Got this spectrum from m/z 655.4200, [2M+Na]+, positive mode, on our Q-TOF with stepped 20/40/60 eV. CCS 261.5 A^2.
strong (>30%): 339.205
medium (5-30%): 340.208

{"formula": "C19H28N2O2"}
